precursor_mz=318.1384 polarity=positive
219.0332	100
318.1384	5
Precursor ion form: [M+H]+. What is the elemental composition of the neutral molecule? C15H19N5OS. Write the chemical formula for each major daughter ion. 219.0332 C9H7N4OS+. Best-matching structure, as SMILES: O=C(CSc1ccc(-n2cccn2)nn1)NC1CCCCC1. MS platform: Orbitrap ID-X. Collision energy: 15% (normalized).
